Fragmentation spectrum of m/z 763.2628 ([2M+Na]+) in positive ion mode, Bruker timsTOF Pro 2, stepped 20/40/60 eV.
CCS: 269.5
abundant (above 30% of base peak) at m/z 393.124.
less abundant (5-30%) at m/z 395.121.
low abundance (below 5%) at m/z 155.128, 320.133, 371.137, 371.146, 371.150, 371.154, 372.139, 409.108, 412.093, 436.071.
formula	C20H22N2O3S
fragments	393.124 C20H22N2NaO3S+
